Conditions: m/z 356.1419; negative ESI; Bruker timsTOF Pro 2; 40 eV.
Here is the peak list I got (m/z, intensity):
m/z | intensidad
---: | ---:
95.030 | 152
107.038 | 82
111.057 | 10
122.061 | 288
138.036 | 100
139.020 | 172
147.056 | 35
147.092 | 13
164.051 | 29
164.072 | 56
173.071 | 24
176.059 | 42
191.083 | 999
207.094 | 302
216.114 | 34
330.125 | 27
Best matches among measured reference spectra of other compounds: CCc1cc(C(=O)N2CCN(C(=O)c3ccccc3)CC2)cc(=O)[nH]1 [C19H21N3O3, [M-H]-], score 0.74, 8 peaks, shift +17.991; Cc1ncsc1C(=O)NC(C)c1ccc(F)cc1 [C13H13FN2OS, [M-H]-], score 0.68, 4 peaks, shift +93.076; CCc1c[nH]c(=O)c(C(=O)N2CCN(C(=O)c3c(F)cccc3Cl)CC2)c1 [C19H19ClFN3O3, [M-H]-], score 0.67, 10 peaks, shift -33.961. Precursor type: [M-H]-. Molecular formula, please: C19H20FN3O3. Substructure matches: amide; benzene ring; pyridine; piperazine; aryl fluoride. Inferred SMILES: CCc1c[nH]c(=O)c(C(=O)N2CCN(C(=O)c3ccc(F)cc3)CC2)c1.
